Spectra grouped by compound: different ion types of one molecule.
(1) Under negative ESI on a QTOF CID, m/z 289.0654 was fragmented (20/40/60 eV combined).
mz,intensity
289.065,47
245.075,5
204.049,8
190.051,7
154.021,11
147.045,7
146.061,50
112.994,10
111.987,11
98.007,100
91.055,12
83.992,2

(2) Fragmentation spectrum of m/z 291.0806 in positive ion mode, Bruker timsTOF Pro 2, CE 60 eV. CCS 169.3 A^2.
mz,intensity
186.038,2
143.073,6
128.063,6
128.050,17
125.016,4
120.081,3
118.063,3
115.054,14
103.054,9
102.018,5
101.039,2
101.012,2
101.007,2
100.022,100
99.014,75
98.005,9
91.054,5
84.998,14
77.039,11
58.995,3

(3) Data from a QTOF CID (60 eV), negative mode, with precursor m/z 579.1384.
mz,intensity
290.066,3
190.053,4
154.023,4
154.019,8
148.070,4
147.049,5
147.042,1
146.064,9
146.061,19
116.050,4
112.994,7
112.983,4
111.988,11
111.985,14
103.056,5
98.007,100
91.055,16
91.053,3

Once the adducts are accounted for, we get 290.0727 from 289.0654 as [M-H]-; 290.0733 from 291.0806 as [M+H]+; 290.0728 from 579.1384 as [2M-H]-.
Q: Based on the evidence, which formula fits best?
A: C14H14N2O3S
Q: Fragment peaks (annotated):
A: from the [M-H]- precursor, 154.021 C6H6N2OS-; 146.061 C9H8NO-; 111.987 C4H2NOS-; 98.007 C4H4NS-; 91.055 C7H7-
Q: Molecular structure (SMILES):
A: O=C(O)C(Cc1ccccc1)NC(=O)c1cnc(C)s1
